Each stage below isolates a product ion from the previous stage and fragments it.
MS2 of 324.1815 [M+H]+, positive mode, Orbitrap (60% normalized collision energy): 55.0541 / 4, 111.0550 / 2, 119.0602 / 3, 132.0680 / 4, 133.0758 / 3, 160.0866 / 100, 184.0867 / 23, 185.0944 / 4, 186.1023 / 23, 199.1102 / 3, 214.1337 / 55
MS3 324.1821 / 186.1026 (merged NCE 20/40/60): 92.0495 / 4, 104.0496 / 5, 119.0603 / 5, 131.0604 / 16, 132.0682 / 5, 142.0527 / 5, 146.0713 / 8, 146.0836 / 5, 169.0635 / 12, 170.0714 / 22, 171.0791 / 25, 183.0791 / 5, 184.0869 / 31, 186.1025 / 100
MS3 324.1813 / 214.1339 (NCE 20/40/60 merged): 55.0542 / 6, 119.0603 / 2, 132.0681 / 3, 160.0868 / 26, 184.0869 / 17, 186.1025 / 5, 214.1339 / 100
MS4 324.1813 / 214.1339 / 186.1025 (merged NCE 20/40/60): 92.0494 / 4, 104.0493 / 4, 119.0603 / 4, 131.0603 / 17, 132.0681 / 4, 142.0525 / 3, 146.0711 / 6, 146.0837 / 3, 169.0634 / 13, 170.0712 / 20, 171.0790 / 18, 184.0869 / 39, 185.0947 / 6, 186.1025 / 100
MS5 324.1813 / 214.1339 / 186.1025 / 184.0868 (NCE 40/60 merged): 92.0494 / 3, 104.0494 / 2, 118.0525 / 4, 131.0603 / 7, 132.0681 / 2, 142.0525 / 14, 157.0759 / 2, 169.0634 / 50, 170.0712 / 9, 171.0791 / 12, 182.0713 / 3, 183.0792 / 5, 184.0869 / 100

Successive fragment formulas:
C18H22N5O+, minus C7H10N2O gives C11H12N3+
C18H22N5O+, minus C5H6N2O gives C13H16N3+, minus C2H4 gives C11H12N3+, minus H2 gives C11H10N3+
1. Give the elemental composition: C18H21N5O
2. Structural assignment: Cc1ccc(OCC2CCN(c3nc4ccccc4n3C)C2)nn1
